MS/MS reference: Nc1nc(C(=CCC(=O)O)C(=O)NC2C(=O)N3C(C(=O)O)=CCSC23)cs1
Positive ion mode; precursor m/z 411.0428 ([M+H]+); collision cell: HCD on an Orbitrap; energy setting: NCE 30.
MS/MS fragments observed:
Big peaks [above 30% of base peak] at m/z 139.0323 / 167.0273 / 193.0065 / 211.0172 / 224.0489.
Mid-size peaks [5-30%] at m/z 112.0213 / 121.0758 / 144.0112 / 152.0341 / 165.0658 / 173.0379 / 180.0590 / 185.0379 / 240.0259 / 250.0280 / 268.0393.
